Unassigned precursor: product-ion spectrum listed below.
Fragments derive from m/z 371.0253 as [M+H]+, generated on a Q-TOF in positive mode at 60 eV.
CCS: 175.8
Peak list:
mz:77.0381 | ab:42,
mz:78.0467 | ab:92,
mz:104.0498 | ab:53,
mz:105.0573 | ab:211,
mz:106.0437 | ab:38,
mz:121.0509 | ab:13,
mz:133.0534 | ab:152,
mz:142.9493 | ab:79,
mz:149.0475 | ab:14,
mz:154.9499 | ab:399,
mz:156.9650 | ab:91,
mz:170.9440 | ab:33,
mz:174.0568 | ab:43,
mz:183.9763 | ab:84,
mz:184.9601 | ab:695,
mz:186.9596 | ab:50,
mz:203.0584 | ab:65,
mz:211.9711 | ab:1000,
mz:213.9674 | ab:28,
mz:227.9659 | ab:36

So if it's [M+H]+, the molecule itself is 371.0253 - 1.0073 = 370.0180 Da.
Allowing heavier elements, C14H15BrN2O5 fits at +4.3 ppm (RDBE 8).
Peak-by-peak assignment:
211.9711 C8H7BrNO+, loss of C6H9NO4
184.9601 C7H6BrO+, loss of C7H10N2O4
154.9499 C6H4Br+, loss of C8H12N2O5
133.0534 C8H7NO+, loss of C6H9BrNO4
105.0573 C7H7N+, loss of C7H9BrNO5
Which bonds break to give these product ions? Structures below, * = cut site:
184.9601 *COc1cc(Br)ccc1*
154.9499 *c1ccc(Br)cc1*
ID: C(=O)(CCN1C(=O)COc2cc(Br)ccc21)N(C)CC(=O)O  FORMULA: C14H15BrN2O5
